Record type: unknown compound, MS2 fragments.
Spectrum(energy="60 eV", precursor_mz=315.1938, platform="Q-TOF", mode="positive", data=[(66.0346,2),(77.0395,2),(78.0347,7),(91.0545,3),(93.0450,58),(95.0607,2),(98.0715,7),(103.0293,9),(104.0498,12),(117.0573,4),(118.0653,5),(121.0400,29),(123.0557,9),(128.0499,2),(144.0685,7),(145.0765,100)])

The [M+H]+ assignment implies a neutral mass of 315.1938 - 1.0073 = 314.1865 Da.
Mass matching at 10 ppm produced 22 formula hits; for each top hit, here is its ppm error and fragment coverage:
C13H23FN6O2 -0.4 ppm, 53%
C14H27N4O2P -2.0 ppm, 54%
C16H22N6O +3.2 ppm, 96%
Selected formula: C16H22N6O (error +3.2 ppm, RDBE 9).
Fragment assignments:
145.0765 C9H9N2+, loss of C7H14N4O
144.0685 C9H8N2+, loss of C7H15N4O
123.0557 C6H7N2O+, loss of C10H16N4
121.0400 C6H5N2O+, loss of C10H18N4
104.0498 C7H6N+, loss of C9H17N5O
103.0293 C6H3N2+, loss of C10H20N4O
98.0715 C4H8N3+, loss of C12H15N3O
93.0450 C5H5N2+, loss of C11H18N4O
78.0347 C5H4N+, loss of C11H19N5O
Substructures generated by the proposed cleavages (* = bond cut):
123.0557 *Nc1ncccc1C(*)=O
121.0400 *Nc1ncccc1C(*)=O
98.0715 *n1nc(C)nc1C
93.0450 *Nc1ncccc1*
Record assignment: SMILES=Cc1nc(C)n(C2CN(C(=O)c3cccnc3NC(C)C)C2)n1; formula=C16H22N6O
